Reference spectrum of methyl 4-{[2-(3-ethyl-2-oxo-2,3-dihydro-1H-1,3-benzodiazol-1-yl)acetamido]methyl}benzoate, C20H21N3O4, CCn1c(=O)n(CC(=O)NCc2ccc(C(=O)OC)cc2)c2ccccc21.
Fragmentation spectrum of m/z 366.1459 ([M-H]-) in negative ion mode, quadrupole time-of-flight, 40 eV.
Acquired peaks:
161.072|1000[C9H9N2O-] 133.041|395[C7H5N2O-]
132.031|37 117.045|74[C7H5N2-]
Ion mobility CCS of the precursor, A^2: 193.7
